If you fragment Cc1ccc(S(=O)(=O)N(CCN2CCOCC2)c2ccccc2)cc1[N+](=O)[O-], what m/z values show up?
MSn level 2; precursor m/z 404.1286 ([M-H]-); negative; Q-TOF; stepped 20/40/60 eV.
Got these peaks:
90.035:8 117.022:4 118.030:71 134.021:2 134.024:6 135.033:44 198.994:53 404.129:100
CCS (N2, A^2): 193.2
